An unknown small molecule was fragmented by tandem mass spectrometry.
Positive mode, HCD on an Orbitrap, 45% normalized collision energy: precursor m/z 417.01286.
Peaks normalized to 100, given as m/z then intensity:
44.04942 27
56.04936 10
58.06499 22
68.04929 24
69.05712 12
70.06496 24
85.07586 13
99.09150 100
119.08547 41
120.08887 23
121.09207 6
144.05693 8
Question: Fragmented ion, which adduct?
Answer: [M+H]+
Question: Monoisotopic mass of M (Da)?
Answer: 416.0055
Question: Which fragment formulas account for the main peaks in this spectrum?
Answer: 99.09150 C5H11N2+; 70.06496 C4H8N+; 68.04929 C4H6N+; 58.06499 C3H8N+; 44.04942 C2H6N+
Question: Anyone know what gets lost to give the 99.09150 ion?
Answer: C10H7IO2S
Question: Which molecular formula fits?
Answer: C15H17IN2O2S
Question: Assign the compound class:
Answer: Naphthalene sulfonic acids and derivatives
Question: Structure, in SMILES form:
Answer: O=S(=O)(c1cccc2c(I)cccc12)N1CCCNCC1
Question: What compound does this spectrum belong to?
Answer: ML-7
